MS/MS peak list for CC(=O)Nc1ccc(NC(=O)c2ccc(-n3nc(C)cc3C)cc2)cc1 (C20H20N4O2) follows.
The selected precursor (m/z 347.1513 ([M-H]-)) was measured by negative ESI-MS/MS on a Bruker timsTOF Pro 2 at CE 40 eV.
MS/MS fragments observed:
95.062 6 C5H7N2-
105.046 6 C6H5N2-
132.045 4 C8H6NO-
133.041 66 C7H5N2O-
156.068 4 C10H8N2-
171.093 57 C11H11N2-
175.051 100 C9H7N2O2-
304.132 13
347.153 21 C20H19N4O2-
